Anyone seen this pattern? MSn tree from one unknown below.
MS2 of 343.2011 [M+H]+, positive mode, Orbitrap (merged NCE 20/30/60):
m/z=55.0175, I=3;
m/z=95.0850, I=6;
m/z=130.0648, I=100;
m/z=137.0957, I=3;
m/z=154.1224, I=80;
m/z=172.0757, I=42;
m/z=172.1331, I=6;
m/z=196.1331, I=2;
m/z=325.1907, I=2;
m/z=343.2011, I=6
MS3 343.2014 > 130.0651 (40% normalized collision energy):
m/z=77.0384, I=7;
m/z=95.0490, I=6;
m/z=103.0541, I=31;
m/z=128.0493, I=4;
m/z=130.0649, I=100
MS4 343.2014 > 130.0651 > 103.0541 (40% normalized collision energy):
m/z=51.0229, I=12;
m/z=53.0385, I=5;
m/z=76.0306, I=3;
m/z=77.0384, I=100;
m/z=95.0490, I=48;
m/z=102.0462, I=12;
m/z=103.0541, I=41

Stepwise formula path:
C20H27N2O3+ -(C11H19NO3)-> C9H8N+ -(CHN)-> C8H7+
- Anyone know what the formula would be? C20H26N2O3
- Is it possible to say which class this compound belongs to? Amino acids, peptides, and analogues
- What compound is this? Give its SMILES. O=C(O)CC1(CNC(=O)CCc2c[nH]c3ccccc23)CCCCC1
